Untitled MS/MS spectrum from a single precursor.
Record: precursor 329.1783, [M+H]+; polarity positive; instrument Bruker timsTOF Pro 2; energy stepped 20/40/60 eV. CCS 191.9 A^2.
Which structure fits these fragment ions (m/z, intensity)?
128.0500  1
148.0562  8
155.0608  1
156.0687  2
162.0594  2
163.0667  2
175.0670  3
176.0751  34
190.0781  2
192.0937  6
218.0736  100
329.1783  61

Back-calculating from [M+H]+, 329.1783 - 1.0073 yields a neutral mass of 328.1710 Da.
The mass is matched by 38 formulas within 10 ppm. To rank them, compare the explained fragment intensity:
C18H21FN4O +3.3 ppm, 99%
C12H29ClN4O2S +3.2 ppm, 70%
C20H25ClN2 +1.2 ppm, 69%
The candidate C18H21FN4O wins on explained fragment intensity; error +3.3 ppm, RDBE 10.
Assign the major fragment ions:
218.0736 C11H9FN3O+, loss of C7H13N
192.0937 C10H11FN3+, loss of C8H11NO
176.0751 C10H9FN2+, loss of C8H13N2O
175.0670 C10H8FN2+, loss of C8H14N2O
What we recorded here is 3-(dicyclopropylmethyl)-1-{[3-fluoro-4-(1H-imidazol-1-yl)phenyl]methyl}urea, with formula C18H21FN4O and SMILES C1CC1C(NC(=O)NCc1ccc(-n2ccnc2)c(F)c1)C1CC1.
